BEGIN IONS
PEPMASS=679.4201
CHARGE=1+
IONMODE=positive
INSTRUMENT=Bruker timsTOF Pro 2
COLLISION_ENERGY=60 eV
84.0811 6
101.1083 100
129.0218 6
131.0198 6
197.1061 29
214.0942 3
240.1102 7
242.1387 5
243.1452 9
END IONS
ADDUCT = [2M+H]+
FORMULA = C19H25N5O
FRAGMENTS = 197.1061 C13H13N2+, 101.1083 C5H13N2+, 84.0811 C5H10N+
RDBE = 10
SMILES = CC1CN(C(=O)NCc2ccc(-n3ccc(C4CC4)n3)cc2)CCN1
